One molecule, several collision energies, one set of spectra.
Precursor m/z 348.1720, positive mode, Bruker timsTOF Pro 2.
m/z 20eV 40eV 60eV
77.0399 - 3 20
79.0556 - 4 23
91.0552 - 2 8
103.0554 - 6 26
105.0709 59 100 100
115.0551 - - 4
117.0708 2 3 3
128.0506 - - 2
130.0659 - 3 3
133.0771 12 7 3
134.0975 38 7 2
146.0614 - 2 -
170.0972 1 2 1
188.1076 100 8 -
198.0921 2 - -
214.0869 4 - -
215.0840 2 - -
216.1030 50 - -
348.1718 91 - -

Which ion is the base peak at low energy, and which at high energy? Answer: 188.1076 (C12H14NO+) and 105.0709 (C8H9+), respectively.
1. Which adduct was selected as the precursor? [M+H]+
2. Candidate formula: C21H21N3O2
3. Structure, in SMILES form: Cc1ccc(-c2noc(C3CC(=O)N(CCc4ccccc4)C3)n2)cc1
4. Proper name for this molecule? 4-[3-(4-methylphenyl)-1,2,4-oxadiazol-5-yl]-1-(2-phenylethyl)pyrrolidin-2-one
